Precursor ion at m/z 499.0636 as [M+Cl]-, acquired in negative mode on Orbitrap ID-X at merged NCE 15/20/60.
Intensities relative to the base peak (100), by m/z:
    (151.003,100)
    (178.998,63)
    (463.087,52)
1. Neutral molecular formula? C21H20O12
2. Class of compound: Flavonoids / Flavonoid glycosides
3. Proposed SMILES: O=c1c(O)c(-c2ccc(O)c(OC3OC(CO)C(O)C(O)C3O)c2)oc2cc(O)cc(O)c12
4. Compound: quercetin-3'-glucoside
5. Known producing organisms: Gossypium hirsutum, Gossypium arboreum
